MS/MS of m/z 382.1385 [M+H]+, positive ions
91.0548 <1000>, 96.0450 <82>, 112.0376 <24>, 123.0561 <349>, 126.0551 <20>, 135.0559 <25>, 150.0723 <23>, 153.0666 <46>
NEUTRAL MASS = 381.1300
CANDIDATE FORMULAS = C21H20FN3OS (+0.3 ppm), C18H18F3N3O3 (+3.1 ppm), C24H19N3S (+3.3 ppm), C9H26ClFN7O2PS (+8.8 ppm); 115 CHNOPSFCl formulas within 10 ppm
FORMULA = C18H18F3N3O3
SMILES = O=C(Cn1cnc2c(c1=O)COCC2)N(Cc1ccccc1)CC(F)(F)F
NAME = N-benzyl-2-{4-oxo-3H,4H,5H,7H,8H-pyrano[4,3-d]pyrimidin-3-yl}-N-(2,2,2-trifluoroethyl)acetamide
INSTRUMENT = Bruker timsTOF Pro 2
COLLISION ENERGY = 60 eV
CCS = 186.9
